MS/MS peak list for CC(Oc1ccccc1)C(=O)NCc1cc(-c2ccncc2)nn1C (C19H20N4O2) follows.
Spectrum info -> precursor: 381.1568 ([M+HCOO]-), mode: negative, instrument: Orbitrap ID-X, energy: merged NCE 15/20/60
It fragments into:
• 335.1505 [999]
• 263.1292 [440]
• 93.0339 [423]
• 54.0343 [260]
• 44.9977 [231]
• 73.0289 [126]
• 158.0716 [122]
• 103.0295 [30]
